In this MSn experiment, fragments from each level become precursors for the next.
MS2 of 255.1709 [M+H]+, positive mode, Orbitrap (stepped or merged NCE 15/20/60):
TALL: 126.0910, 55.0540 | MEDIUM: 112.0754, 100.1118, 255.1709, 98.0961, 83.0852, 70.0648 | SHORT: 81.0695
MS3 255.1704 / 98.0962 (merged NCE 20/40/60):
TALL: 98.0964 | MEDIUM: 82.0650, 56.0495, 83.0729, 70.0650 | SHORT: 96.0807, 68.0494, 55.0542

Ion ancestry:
C13H23N2O3+, minus C7H11NO3 gives C6H12N+
{"formula": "C13H22N2O3", "smiles": "CC1CCCCN1C(=O)N(CCC(=O)O)C1CC1"}
